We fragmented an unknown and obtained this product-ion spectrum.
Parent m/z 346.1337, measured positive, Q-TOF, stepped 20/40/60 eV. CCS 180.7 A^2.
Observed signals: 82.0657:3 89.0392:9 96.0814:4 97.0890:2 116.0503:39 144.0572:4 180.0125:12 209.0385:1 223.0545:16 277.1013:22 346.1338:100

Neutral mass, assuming [M+H]+: 346.1337 - 1.0073 = 345.1264 Da.
formula_candidates=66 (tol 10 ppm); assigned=C16H19N5O2S; error=+1.4 ppm; rdbe=10
Can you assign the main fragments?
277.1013 C14H17N2O2S+, loss of C2H3N3
223.0545 C10H11N2O2S+, loss of C6H9N3
180.0125 C8H6NO2S+, loss of C8H14N4
116.0503 C8H6N+, loss of C8H14N4O2S
96.0814 C6H10N+, loss of C10H10N4O2S
89.0392 C7H5+, loss of C9H15N5O2S
82.0657 C5H8N+, loss of C11H12N4O2S
Likely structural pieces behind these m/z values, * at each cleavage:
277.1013 *CC1CCCN(S(=O)(=O)c2cc(C#N)ccc2C)C1
180.0125 *S(=O)(=O)c1cc(C#N)ccc1C
116.0503 *c1cc(C#N)ccc1C
96.0814 *CC1CCCN(*)C1
Verdict: Cc1ccc(C#N)cc1S(=O)(=O)N1CCCC(Cn2cncn2)C1 (formula C16H19N5O2S).
